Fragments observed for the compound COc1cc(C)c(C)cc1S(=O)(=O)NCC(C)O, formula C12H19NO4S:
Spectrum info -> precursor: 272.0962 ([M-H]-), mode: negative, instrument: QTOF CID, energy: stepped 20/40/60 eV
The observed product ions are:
272.0963, 1000 <C12H18NO4S->; 240.0701, 104 <C11H14NO3S->; 214.0549, 938 <C9H12NO3S->; 199.0430, 188 <C9H11O3S->; 169.0331, 42 <C8H9O2S->
136.0522, 40; 135.0685, 178; 121.0660, 21 <C8H9O->; 79.9819, 20 <H2NO2S->; 78.9738, 25 <HNO2S->
77.9661, 37 <NO2S->
